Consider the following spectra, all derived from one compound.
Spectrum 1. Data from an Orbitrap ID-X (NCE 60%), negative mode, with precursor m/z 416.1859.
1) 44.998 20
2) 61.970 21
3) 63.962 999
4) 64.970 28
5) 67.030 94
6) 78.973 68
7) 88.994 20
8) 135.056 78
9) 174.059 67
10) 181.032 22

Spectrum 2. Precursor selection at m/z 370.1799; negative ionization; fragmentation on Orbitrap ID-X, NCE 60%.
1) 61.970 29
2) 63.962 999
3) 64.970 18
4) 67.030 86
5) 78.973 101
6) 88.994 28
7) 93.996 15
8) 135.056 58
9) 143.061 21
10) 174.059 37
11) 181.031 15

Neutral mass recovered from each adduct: 371.1877 from 416.1859 as [M+HCOO]-; 371.1872 from 370.1799 as [M-H]-.
FORMULA: C17H29N3O4S
FRAGMENTS: from the [M+HCOO]- precursor, 174.059 C7H12NO2S-, 135.056 C7H7N2O-, 78.973 HNO2S-, 67.030 C3H3N2-, 63.962 O2S-
SMILES: COC1(CS(=O)(=O)NC2CC(Cn3cccn3)CC2O)CCCCC1
